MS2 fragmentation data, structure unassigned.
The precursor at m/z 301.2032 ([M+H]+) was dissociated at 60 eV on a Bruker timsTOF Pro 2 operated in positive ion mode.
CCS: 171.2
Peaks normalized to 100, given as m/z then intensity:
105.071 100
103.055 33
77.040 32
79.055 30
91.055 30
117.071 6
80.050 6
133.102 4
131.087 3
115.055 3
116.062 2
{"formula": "C17H24N4O", "rdbe": "8", "groups": "methoxy; tertiary amine; benzene ring; pyrrolidine", "smiles": "CCc1ccccc1CCN1CC(OC)C(c2c[nH]nn2)C1"}
